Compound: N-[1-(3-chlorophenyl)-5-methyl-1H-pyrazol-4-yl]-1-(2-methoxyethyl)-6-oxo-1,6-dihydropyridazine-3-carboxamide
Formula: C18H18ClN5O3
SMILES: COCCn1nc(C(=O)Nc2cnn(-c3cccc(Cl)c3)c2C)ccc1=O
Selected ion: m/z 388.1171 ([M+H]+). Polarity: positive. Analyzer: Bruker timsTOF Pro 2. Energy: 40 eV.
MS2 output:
Abundant (over 30%)	124.064, 151.051, 152.027, 181.062 [C8H9N2O3+], 206.049 [C10H9ClN3+], 234.044 [C11H9ClN3O+], 356.092 [C17H15ClN5O2+]
Less abundant (5 to 30%)	121.040 [C6H5N2O+], 123.020 [C5H3N2O2+], 123.056 [C6H7N2O+], 153.067, 199.075, 312.065 [C15H11ClN5O+], 338.081 [C17H13ClN5O+], 370.107 [C18H17ClN5O2+]
Low abundance (up to 5%)	95.061 [C5H7N2+], 149.035 [C7H5N2O2+], 153.043, 164.027, 191.038 [C10H8ClN2+]
